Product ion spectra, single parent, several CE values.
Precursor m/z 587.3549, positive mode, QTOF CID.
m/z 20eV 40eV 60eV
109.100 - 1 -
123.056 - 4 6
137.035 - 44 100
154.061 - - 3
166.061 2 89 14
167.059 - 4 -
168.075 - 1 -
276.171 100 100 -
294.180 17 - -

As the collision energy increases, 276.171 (C15H22N3O2+) gives way to 137.035 (C6H5N2O2+) as the dominant ion.
What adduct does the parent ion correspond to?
[2M+H]+
Which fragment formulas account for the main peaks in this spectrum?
294.180 C15H24N3O3+, 276.171 C15H22N3O2+, 166.061 C7H8N3O2+, 137.035 C6H5N2O2+
Empirical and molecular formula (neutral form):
C15H23N3O3
Structure, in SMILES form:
CC(C)(CNC(=O)c1cc(C(N)=O)c[nH]1)C1(O)CCCC1
